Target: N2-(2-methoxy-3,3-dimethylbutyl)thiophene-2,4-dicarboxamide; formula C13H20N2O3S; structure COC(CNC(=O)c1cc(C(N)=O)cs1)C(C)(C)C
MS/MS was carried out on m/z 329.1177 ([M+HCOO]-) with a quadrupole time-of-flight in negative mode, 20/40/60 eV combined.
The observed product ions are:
82.996	7	C4H3S-
126.002	81	C5H4NOS-
283.113	100	C13H19N2O3S-
